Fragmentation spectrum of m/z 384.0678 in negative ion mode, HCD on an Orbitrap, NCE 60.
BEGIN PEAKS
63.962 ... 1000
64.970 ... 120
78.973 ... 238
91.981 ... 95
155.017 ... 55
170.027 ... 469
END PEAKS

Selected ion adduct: [M+Cl]-. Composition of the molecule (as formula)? C17H19NO5S. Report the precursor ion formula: C17H19ClNO5S-. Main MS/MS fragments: 155.017 C7H7O2S-; 91.981 CH2NO2S-; 78.973 HNO2S-; 64.970 HO2S-; 63.962 O2S-. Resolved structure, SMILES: CC(O)(CNS(=O)(=O)Cc1ccccc1)c1ccc2c(c1)OCO2.
